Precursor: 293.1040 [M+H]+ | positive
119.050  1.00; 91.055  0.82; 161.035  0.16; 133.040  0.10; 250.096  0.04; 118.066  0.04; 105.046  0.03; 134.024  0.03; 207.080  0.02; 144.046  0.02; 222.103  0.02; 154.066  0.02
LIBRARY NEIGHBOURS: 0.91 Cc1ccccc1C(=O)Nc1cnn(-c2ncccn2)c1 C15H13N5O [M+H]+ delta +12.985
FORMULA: C16H12N4O2
SMILES: Cc1cccc(-c2nnc(-c3cnc4onc(C)c4c3)o2)c1
NAME: 2-{3-methyl-[1,2]oxazolo[5,4-b]pyridin-5-yl}-5-(3-methylphenyl)-1,3,4-oxadiazole
INSTRUMENT: Bruker timsTOF Pro 2
COLLISION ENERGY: 40 eV
CCS: 172.8
